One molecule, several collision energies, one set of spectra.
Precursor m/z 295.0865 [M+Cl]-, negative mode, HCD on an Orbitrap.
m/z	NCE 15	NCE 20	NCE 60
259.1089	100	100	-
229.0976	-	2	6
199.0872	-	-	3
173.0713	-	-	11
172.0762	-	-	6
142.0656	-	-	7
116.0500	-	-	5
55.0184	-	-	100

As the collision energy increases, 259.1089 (C14H15N2O3-) gives way to 55.0184 (C3H3O-) as the dominant ion.
1. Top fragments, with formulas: 259.1089 C14H15N2O3-, 173.0713 C10H9N2O-, 55.0184 C3H3O-
2. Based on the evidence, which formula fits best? C14H16N2O3
3. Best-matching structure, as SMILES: CN1Cc2c(NC(=O)C3(C)COC3)cccc2C1=O
